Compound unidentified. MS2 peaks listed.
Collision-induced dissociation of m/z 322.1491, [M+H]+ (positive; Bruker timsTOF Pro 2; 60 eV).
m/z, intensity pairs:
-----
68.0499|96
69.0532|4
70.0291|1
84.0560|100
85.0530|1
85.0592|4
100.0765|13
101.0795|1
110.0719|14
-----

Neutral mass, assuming [M+H]+: 322.1491 - 1.0073 = 321.1418 Da.
Of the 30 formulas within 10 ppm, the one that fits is C12H18F3N5O2 (+1.8 ppm, RDBE 5).
Observed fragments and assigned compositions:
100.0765 C5H10NO+, loss of C7H9F3N4O
84.0560 C3H6N3+, loss of C9H13F3N2O2
68.0499 C4H6N+, loss of C8H13F3N4O2
Hence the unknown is COC1CC(c2nncn2C)N(C(=O)NC(C)C(F)(F)F)C1, corresponding to C12H18F3N5O2.
